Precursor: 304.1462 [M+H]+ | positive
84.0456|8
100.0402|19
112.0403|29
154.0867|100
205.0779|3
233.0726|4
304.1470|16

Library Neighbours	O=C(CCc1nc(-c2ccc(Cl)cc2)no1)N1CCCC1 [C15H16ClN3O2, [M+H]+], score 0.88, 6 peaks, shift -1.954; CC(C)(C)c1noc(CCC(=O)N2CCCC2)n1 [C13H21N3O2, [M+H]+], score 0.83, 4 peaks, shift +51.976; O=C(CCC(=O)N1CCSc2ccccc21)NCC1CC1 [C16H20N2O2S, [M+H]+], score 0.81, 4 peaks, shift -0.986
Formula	C16H18FN3O2
Fragments	233.0726 C12H10FN2O2+, 205.0779 C11H10FN2O+, 84.0456 C4H6NO+
Rdbe	9
Groups	amide, benzene ring, aryl fluoride
Smiles	C1C(C)CN1C(=O)CCc1nc(-c2ccc(F)c(C)c2)no1
Name	3-[3-(4-fluoro-3-methylphenyl)-1,2,4-oxadiazol-5-yl]-1-(3-methylazetidin-1-yl)propan-1-one
Instrument	Bruker timsTOF Pro 2
Collision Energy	20 eV
Ccs	175.2
